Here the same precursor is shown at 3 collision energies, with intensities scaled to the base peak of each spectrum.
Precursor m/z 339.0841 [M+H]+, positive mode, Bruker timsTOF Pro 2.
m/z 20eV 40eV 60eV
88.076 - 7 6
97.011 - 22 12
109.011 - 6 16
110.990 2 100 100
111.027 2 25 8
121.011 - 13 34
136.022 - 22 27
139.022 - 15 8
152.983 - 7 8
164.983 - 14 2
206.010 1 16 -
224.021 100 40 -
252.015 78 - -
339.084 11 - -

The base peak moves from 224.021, C10H10NOS2+, at the lowest energy to 110.990, C5H3OS+, at the highest.
Anyone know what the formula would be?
C15H18N2O3S2
What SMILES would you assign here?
CC(SCc1cc(-c2cccs2)on1)C(=O)N1CCOCC1
